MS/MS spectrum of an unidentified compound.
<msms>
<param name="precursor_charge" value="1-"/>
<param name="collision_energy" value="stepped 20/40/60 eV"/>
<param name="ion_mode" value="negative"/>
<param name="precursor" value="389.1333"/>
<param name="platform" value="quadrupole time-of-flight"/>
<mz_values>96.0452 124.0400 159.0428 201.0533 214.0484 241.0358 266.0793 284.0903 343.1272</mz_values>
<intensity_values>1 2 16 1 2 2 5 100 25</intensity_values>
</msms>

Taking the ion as [M+HCOO]-, the neutral mass is 389.1333 - 44.9982 = 344.1351 Da.
70 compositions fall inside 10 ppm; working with C16H19F3N2O3 (+0.9 ppm; RDBE 7).
Taking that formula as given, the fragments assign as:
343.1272 C16H18F3N2O3-, loss of formic acid from the adduct (CH2O2)
284.0903 C14H13F3NO2-, loss of C3H7NO3
266.0793 C14H11F3NO-, loss of C3H9NO4
159.0428 C8H6F3-, loss of C9H14N2O5
Top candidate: 2-{3-hydroxy-1-[2-methyl-4-(trifluoromethyl)benzoyl]piperidin-3-yl}acetamide, C16H19F3N2O3, SMILES C(N)(=O)CC1(O)CCCN(C(=O)c2ccc(C(F)(F)F)cc2C)C1
